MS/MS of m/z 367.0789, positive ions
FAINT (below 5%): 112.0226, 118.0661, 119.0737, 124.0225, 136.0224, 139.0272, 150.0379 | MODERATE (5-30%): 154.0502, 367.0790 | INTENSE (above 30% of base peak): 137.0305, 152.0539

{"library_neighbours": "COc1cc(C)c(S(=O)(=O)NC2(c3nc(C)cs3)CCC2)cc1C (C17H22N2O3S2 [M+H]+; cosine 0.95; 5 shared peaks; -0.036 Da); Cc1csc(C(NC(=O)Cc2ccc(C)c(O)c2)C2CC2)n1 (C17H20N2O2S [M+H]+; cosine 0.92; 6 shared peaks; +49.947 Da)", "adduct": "[M+H]+", "neutral_mass": "366.0708", "formula": "C16H18N2O4S2", "smiles": "Cc1csc(C2(NS(=O)(=O)c3cccc4c3OCCO4)CCC2)n1", "instrument": "Bruker timsTOF Pro 2", "collision_energy": "20/40/60 eV combined", "ccs": "178.1"}
